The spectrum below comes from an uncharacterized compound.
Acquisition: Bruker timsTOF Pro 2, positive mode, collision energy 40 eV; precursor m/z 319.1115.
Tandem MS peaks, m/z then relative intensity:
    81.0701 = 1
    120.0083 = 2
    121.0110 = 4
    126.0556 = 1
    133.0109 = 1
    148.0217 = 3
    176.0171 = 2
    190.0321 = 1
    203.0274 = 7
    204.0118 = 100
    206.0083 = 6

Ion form [M+H]+; neutral M computed as 319.1115 - 1.0073 = 318.1042.
Accurate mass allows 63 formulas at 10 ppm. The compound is C16H18N2O3S (+1.3 ppm, 9 rings plus double bonds).
Going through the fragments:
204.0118 C10H6NO2S+, loss of C6H13NO
203.0274 C10H7N2OS+, loss of C6H12O2
Verdict: C1CCC(CNC(=O)c2ccc(-c3cccs3)[nH]c2=O)CO1 (formula C16H18N2O3S).
